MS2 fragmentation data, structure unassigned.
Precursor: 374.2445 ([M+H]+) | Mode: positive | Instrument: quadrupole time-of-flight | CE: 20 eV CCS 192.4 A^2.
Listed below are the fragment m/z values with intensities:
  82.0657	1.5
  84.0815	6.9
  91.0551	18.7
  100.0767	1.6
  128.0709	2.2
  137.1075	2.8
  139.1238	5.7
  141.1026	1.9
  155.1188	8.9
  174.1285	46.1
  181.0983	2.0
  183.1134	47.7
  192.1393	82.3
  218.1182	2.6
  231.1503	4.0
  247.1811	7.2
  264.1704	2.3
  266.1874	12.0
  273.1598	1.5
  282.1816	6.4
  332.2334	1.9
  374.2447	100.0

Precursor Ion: C21H32N3O3+
Formula: C21H31N3O3
Rdbe: 8
Groups: amide, urea, benzene ring, piperidine
Smiles: CC(=O)N1CCC(CNC(=O)N2CCC(OCc3ccccc3)CC2)CC1
Name: N-[(1-acetylpiperidin-4-yl)methyl]-4-(benzyloxy)piperidine-1-carboxamide
